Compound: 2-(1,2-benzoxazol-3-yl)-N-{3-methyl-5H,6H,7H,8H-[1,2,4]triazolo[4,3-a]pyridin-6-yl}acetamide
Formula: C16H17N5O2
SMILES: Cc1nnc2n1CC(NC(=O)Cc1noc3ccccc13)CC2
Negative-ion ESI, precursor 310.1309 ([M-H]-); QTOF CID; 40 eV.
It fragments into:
ABUNDANT, 30-100%: 119.0502, 175.0515 [C9H7N2O2-]. LESS ABUNDANT, 5-30%: 118.0294 [C7H4NO-], 132.0457 [C8H6NO-], 147.0445, 174.0431, 215.0818 [C12H11N2O2-]. LOW ABUNDANCE, 0-5%: 102.0348 [C7H4N-].
CCS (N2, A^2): 174.5
